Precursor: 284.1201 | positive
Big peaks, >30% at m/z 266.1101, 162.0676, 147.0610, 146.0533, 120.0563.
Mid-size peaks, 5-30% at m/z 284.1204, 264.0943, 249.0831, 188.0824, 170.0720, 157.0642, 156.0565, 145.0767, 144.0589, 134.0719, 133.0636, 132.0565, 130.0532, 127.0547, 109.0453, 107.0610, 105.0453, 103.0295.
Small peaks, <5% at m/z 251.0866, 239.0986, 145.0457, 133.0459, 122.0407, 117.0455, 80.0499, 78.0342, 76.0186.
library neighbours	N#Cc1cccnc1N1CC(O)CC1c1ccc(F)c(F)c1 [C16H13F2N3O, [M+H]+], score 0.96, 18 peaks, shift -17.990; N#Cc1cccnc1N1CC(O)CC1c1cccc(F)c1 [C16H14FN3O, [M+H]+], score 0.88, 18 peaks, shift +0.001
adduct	[M+H]+
neutral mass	283.1121
candidate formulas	C18H18ClN (+0.2 ppm), C16H14FN3O (+2.6 ppm), C12H20ClF2NO2 (-7.9 ppm), C13H18FN3OS (-9.3 ppm); 21 CHNOPSFCl formulas within 10 ppm
formula	C16H14FN3O
precursor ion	C16H15FN3O+
fragments	266.1101 C16H13FN3+; 249.0831 C16H10FN2+; 162.0676 C8H8N3O+; 147.0610 C10H8F+; 146.0533 C10H7F+; 127.0547 C10H7+; 109.0453 C7H6F+; 103.0295 C6H3N2+
smiles	N#Cc1cccnc1N1CC(O)CC1c1ccc(F)cc1
instrument	Bruker timsTOF Pro 2
collision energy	stepped 20/40/60 eV
ccs	163.4
